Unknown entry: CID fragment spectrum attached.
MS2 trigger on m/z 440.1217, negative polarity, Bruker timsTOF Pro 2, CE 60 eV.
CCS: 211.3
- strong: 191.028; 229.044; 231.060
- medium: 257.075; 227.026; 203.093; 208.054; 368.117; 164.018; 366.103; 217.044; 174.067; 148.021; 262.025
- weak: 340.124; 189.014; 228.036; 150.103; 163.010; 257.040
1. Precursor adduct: [M-H]-
2. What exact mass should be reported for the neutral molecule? 441.1293
3. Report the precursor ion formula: C21H22N5O2S2-
4. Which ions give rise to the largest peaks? 231.060 C12H11N2OS-, 229.044 C12H9N2OS-, 217.044 C11H9N2OS-, 208.054 C9H10N3OS-, 191.028 C9H7N2OS-, 189.014 C9H5N2OS-, 150.103 C8H12N3-
5. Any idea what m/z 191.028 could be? C9H7N2OS-
6. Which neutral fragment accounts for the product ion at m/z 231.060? C9H11N3OS
7. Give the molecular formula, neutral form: C21H23N5O2S2
8. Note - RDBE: 13
9. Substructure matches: lactam, thioether, thiophene, pyrazole, pyrimidine
10. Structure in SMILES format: C=CCn1c(SC2CCN(c3cc(C)nn3C)C2=O)nc2sc3c(c2c1=O)CCC3
